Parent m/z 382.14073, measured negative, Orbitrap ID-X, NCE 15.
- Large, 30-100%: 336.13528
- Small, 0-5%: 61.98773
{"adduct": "[M+HCOO]-", "neutral_mass": "337.1426", "formula": "C19H19N3O3", "neutral_losses": "CH2O2 (formic acid from the adduct) to 336.13528", "rdbe": "12", "smiles": "Cc1ccc(C(=O)NCCCNc2cc(=O)oc3ccccc23)cn1"}
